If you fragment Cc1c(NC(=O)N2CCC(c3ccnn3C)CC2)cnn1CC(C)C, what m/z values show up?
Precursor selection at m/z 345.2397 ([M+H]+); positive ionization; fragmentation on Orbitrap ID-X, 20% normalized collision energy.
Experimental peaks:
# large, above 30% of base peak
166.134 [C9H16N3+] 180.113 [C9H14N3O+] 192.113 [C10H14N3O+] 345.240 [C18H29N6O+]
# small, below 5%
124.051 [C5H6N3O+]
